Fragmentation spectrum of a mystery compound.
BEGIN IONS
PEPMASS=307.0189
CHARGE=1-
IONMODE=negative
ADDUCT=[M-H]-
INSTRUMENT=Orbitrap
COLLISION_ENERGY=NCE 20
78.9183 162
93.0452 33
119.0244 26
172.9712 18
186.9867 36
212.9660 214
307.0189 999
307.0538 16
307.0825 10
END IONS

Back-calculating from [M-H]-, 307.0189 + 1.0073 yields a neutral mass of 308.0262 Da.
The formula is C12H13BrN4O (-3.6 ppm, RDBE 8).
Assigned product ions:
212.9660 C7H6BrN2O-, loss of C5H6N2
186.9867 C6H8BrN2-, loss of C6H4N2O
93.0452 C5H5N2-, loss of C7H7BrN2O
78.9183 Br-, loss of C12H12N4O; bromide
For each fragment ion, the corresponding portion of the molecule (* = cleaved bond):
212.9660 *C(=O)Cn1nc(C)c(Br)c1C
186.9867 *Cn1nc(C)c(Br)c1C
93.0452 *Nc1cccnc1
These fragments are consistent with 2-(4-bromo-3,5-dimethyl-1H-pyrazol-1-yl)-N-(3-pyridinyl)acetamide, C12H13BrN4O (Cc1nn(CC(=O)Nc2cccnc2)c(C)c1Br).
